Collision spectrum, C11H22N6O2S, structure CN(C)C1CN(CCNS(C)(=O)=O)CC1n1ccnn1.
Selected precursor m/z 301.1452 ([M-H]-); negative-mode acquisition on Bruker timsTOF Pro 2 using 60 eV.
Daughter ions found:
big peaks, 30-100%: 68.026, 78.974, 93.997, 187.055 | mid-size peaks, 5-30%: 66.035, 78.987, 120.012, 173.037
Collision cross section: 167.9
